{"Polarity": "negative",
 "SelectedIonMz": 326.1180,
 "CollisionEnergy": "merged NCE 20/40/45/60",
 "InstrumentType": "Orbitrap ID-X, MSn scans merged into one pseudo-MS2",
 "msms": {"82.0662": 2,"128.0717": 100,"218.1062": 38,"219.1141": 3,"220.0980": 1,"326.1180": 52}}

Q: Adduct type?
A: [M-H]-
Q: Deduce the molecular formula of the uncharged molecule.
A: C14H21N3O4S
Q: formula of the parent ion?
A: C14H20N3O4S-
Q: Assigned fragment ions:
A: 219.1141 C12H15N2O2-, 218.1062 C12H14N2O2-, 128.0717 C6H10NO2-
Q: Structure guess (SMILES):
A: CN(C)S(=O)(=O)Nc1cccc(OC(=O)N2CCCCC2)c1
